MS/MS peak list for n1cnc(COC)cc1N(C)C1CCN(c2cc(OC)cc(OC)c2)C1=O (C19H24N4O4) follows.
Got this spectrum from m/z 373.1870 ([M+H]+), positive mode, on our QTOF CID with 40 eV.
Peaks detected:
>30%: 166.0868 [C9H12NO2+], 180.1138 [C9H14N3O+], 192.1074. 5-30%: 107.0609 [C6H7N2+], 154.0981 [C7H12N3O+], 162.0669 [C8H8N3O+], 175.0733, 176.0778, 206.0919 [C10H12N3O2+], 207.1001, 220.1034, 295.1196 [C16H15N4O2+], 313.1656 [C17H21N4O2+], 323.1493 [C18H19N4O2+], 373.1868 [C19H25N4O4+]. <5%: 138.0677 [C6H8N3O+], 139.0869, 161.0947, 178.0919.
Collision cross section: 199.3
